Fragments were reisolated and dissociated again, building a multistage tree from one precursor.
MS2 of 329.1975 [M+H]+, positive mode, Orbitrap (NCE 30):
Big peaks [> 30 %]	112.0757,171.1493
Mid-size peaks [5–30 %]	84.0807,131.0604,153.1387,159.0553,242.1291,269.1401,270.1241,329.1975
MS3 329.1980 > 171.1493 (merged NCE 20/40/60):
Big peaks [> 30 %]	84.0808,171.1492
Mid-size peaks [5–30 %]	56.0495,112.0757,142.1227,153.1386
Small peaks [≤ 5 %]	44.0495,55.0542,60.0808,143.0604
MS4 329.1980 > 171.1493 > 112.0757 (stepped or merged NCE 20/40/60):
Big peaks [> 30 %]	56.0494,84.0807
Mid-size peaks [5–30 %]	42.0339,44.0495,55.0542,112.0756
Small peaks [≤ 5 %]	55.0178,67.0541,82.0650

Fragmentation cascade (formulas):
C18H25N4O2+ -(C9H6N2O)-> C9H19N2O+ -(C3H9N)-> C6H10NO+
FORMULA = C18H24N4O2
SMILES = CCCNC(=O)C1CCCN(C(=O)Cc2ccc3cn[nH]c3c2)C1
